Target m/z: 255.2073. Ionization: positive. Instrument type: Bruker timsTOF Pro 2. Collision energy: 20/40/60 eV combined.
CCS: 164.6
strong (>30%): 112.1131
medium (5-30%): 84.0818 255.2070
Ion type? [M+H]+. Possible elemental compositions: C14H26N2O2 (+2.3 ppm), C7H23FN8O (+8.4 ppm). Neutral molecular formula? C14H26N2O2. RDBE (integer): 3. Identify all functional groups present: amide, tertiary amine, piperidine. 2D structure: CCOC1CC(NC(=O)C2CCCCN2CC)C1.
